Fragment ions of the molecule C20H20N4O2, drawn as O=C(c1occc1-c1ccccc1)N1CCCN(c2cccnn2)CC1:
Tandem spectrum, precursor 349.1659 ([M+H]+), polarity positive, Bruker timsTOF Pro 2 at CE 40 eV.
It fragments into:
115.0554 (8%)  122.0722 (4%)  134.0723 (4%)  136.0877 (4%)  143.0502 (5%)  162.1032 (3%)  171.0449 (100%)  177.0777 (4%)
205.1089 (16%)  228.1024 (3%)
